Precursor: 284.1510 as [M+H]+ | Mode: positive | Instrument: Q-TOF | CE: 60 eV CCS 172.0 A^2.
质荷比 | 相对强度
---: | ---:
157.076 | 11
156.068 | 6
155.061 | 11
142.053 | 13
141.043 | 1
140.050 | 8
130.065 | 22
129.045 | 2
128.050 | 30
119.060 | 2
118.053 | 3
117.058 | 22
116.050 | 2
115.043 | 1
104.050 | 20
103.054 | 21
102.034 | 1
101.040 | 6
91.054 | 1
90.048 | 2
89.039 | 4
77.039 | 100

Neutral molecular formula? C15H17N5O
Present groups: aniline nitrogen; benzene ring; pyrazole
Identified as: N-[(1-phenyl-1H-pyrazol-4-yl)methyl]-5-propyl-1,3,4-oxadiazol-2-amine
Resolved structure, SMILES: CCCc1nnc(NCc2cnn(-c3ccccc3)c2)o1
